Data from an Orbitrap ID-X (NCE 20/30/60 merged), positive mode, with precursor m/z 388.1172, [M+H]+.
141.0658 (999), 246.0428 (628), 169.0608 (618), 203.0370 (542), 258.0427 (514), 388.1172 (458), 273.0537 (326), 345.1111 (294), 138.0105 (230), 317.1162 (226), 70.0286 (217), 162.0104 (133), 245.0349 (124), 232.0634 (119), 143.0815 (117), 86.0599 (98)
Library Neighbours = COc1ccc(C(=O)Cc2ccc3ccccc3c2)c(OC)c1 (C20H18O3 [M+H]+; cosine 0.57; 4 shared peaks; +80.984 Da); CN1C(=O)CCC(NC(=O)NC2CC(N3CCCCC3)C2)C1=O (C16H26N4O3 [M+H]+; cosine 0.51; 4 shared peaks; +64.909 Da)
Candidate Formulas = C18H18ClN5O3 (+0.3 ppm), C11H23ClF4N3O3P (-0.6 ppm), C10H21F4N3O6S (+3.1 ppm), C12H19F6NO6 (-4.5 ppm), C18H21Cl2F2N3 (+4.8 ppm); 68 CHNOPSFCl formulas within 5 ppm
Formula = C18H18ClN5O3
Fragments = 273.0537 C13H10ClN4O+; 258.0427 C13H9ClN3O+; 70.0286 C3H4NO+
Groups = amide, benzene ring, morpholine, pyrimidine, aryl chloride
Name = 5-(3-CHLOROPHENYL)-7-METHYL-2-[2-(MORPHOLIN-4-YL)-2-OXOETHYL]-2H,3H-[1,2,4]TRIAZOLO[4,3-C]PYRIMIDIN-3-ONE
Smiles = Cc1cc2nn(CC(=O)N3CCOCC3)c(=O)n2c(-c2cccc(Cl)c2)n1
